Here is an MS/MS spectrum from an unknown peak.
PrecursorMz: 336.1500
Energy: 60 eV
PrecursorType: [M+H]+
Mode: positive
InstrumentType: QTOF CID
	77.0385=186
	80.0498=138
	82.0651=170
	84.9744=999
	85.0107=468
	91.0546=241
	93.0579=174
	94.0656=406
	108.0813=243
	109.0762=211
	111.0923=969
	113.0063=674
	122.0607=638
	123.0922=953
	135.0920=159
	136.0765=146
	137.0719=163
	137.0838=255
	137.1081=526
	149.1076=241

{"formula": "C15H21N5O2S", "smiles": "s1nnc(CC)c1C(=O)NC1CCOC1c1c(C)nn(C)c1C"}
